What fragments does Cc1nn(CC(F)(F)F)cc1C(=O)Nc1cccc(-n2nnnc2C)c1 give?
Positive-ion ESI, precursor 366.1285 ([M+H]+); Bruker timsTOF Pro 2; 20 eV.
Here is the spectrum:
# MZ | Abundance | Annotation
191.0433 | 100 | C7H6F3N2O+
366.1292 | 20 | C15H15F3N7O+
323.1121 | 17 | 
165.0639 | 8 | C6H8F3N2+
338.1229 | 6 | 
146.0719 | 5 | 
174.0669 | 5 | 
320.1127 | 5 | 
